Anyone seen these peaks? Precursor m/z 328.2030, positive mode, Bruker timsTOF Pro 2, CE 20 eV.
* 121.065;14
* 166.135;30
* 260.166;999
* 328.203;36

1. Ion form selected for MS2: [M+H]+
2. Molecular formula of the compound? C19H25N3O2
3. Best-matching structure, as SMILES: COc1ccc(CCC(=O)N2CCCCC2Cn2cccn2)cc1
